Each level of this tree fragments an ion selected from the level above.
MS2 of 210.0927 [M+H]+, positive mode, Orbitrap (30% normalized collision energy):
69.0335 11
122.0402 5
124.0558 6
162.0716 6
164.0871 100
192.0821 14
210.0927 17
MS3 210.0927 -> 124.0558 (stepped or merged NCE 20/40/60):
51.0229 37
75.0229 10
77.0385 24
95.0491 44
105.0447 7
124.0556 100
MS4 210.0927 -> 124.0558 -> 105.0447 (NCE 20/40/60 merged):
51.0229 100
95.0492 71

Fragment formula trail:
C11H13FNO2+ -(C4H6O2)-> C7H7FN+
FORMULA	C11H12FNO2
SMILES	O=C(O)C1CCN(c2ccccc2F)C1
